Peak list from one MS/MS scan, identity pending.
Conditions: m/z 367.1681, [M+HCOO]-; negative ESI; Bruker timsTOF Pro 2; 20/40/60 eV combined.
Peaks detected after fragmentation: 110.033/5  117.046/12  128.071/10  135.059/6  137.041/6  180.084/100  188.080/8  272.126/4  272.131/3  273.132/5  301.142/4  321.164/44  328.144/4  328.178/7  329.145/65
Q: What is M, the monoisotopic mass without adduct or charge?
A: 322.1693
Q: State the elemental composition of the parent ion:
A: C18H24FN2O5-
Q: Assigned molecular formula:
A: C17H23FN2O3
Q: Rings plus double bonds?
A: 7
Q: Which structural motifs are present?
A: urea, benzene ring, morpholine, aryl fluoride
Q: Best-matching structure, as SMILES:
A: O=C(NCC1CCOCC1)N1CCOC(c2cccc(F)c2)C1
